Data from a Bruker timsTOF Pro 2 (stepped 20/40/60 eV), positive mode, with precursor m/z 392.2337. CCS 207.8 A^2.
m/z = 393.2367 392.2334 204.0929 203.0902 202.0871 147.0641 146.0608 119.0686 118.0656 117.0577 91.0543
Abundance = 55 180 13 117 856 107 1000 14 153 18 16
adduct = [M+H]+
neutral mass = 391.2260
formula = C24H29N3O2
fragments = 202.0871 C12H12NO2+, 146.0608 C9H8NO+, 118.0656 C8H8N+
groups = amide, tertiary amine, benzene ring, piperazine
smiles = CCC(=O)N1CCc2cc(C(=O)N3CCN(CCc4ccccc4)CC3)ccc21
name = 1-{5-[4-(2-phenylethyl)piperazine-1-carbonyl]-2,3-dihydro-1H-indol-1-yl}propan-1-one
